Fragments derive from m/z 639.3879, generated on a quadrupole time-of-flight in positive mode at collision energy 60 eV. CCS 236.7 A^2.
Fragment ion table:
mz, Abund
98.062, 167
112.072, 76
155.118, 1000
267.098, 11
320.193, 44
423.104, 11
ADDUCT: [2M+H]+
NEUTRAL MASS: 319.1896
FORMULA: C17H25N3O3
RDBE: 7
SMILES: COc1cccc(NC(=O)CCN(C)C2CCC(=O)N(C)C2)c1
